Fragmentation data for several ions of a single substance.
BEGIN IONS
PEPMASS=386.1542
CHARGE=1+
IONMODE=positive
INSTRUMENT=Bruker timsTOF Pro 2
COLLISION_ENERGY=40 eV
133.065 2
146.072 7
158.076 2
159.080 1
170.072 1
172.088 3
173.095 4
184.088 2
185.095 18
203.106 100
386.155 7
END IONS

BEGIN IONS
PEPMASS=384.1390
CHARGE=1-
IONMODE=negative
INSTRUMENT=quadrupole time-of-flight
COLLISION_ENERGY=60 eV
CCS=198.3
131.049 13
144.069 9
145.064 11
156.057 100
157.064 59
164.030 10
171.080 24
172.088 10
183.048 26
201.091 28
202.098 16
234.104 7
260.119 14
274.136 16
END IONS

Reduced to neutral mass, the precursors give 385.1469 from 386.1542 as [M+H]+, 385.1463 from 384.1390 as [M-H]-.
Molecular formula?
C20H23N3O3S
What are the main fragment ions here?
from the [M-H]- precursor, 202.098 C11H12N3O-; 183.048 C9H11O2S-; 172.088 C10H10N3-; 164.030 C7H6N3S-; 156.057 C9H6N3-
Write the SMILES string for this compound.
CC(C)c1ccccc1S(=O)(=O)Nc1ccc2[nH]c(C3CCCO3)nc2c1
